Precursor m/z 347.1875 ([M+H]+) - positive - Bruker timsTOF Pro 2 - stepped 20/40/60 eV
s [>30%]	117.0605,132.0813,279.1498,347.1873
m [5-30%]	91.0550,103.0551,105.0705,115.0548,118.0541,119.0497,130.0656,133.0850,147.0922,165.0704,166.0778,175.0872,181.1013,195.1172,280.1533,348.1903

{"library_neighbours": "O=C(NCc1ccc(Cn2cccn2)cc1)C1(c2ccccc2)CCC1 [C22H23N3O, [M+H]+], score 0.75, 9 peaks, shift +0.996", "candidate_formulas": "C21H22N4O (+2.5 ppm), C11H28F2N6S2 (+5.0 ppm), C14H19FN10 (+6.9 ppm); 43 CHNOPSFCl formulas within 10 ppm", "formula": "C21H22N4O", "precursor_ion": "C21H23N4O+", "fragments": "279.1498 C18H19N2O+, 132.0813 C9H10N+, 91.0550 C7H7+", "groups": "amide; primary amine; benzene ring; pyrrolidine; imidazole", "smiles": "NC1CN(C(=O)c2ccc(Cn3ccnc3)cc2)CC1c1ccccc1"}
